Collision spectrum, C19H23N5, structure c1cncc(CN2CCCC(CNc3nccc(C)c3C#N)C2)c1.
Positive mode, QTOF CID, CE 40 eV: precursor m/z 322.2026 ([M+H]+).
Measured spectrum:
81.057:3 92.050:43 94.065:100 96.081:81 134.072:10 135.092:9 146.072:18 172.088:4 186.103:10 189.139:6 212.119:23 229.145:15
